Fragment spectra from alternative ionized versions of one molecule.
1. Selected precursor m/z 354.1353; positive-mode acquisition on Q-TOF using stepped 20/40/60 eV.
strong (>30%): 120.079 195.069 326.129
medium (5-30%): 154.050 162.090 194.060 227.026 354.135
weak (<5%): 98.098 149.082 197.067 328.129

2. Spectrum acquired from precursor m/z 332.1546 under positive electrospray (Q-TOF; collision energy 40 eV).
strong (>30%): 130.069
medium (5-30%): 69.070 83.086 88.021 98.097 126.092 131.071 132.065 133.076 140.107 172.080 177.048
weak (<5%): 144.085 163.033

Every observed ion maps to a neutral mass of 331.1461 from 354.1353 as [M+Na]+; 331.1473 from 332.1546 as [M+H]+.
{"formula": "C16H21N5OS", "fragments": "from the [M+Na]+ precursor, 162.090 C8H13NNaO+, 120.079 C6H11NNa+", "name": "2-{[1-(3-methylphenyl)-1H-1,2,3,4-tetrazol-5-yl]sulfanyl}-1-(4-methylpiperidin-1-yl)ethan-1-one", "smiles": "Cc1cccc(-n2nnnc2SCC(=O)N2CCC(C)CC2)c1"}
